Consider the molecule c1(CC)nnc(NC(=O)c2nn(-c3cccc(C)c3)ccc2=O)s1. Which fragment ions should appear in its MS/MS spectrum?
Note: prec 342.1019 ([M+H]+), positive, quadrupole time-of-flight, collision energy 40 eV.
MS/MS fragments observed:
{130.066:7 / 142.053:20 <C9H6N2+> / 156.024:2 <C5H6N3OS+> / 185.072:100 <C11H9N2O+> / 187.087:3 <C11H11N2O+> / 213.067:6 <C12H9N2O2+>}
